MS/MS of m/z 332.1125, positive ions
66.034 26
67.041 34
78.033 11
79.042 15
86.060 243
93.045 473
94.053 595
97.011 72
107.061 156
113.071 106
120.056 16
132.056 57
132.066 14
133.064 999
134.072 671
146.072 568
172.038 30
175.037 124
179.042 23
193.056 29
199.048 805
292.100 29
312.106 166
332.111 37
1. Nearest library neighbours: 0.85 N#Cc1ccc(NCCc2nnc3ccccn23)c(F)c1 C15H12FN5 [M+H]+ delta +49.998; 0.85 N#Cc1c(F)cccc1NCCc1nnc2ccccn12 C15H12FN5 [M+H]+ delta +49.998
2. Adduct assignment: [M+H]+
3. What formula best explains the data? C16H12F3N5
4. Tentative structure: N#Cc1cc(C(F)(F)F)ccc1NCCc1nnc2ccccn12
5. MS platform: Bruker timsTOF Pro 2
6. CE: 40 eV
7. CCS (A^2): 170.9
